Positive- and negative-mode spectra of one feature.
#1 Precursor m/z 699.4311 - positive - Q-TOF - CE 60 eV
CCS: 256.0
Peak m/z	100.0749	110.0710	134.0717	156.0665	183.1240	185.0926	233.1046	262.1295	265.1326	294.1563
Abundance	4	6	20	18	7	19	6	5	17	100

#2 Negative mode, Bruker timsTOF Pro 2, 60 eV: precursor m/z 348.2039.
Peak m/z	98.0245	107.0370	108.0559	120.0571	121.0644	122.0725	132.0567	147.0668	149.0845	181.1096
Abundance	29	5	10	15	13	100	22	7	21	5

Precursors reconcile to 349.2119 from 699.4311 as [2M+H]+, 349.2112 from 348.2039 as [M-H]-.
formula: C17H27N5O3
fragments: from the [2M+H]+ precursor, 294.1563 C13H20N5O3+; 185.0926 C8H13N2O3+; 183.1240 C8H15N4O+; 156.0665 C7H10NO3+; 134.0717 C7H8N3+
name: 1-tert-butyl-4-[(2S,4R)-4-methoxy-2-(3-methyl-1H-1,2,4-triazol-5-yl)pyrrolidine-1-carbonyl]pyrrolidin-2-one
smiles: COC1CC(c2nc(C)n[nH]2)N(C(=O)C2CC(=O)N(C(C)(C)C)C2)C1
